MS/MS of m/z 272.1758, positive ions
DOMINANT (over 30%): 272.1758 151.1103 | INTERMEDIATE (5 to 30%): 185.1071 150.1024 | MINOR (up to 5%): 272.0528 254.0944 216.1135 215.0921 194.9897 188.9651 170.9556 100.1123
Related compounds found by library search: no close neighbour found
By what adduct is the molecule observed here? [M+H]+
Neutral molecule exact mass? 271.1685
Formulas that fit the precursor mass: C16H21N3O (+0.2 ppm), C8H23ClFN7 (-0.8 ppm), C13H22FN3O2 (-4.0 ppm)
Predicted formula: C16H21N3O
Interpreted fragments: 185.1071 C12H13N2+; 151.1103 C8H13N3+; 150.1024 C8H12N3+
Moieties: amide; benzene ring; pyrazole
Putative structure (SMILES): Cc1nn(-c2ccccc2)c(C)c1CC(=O)NC(C)C
Which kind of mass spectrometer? Orbitrap ID-X
Energy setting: 20% (normalized)
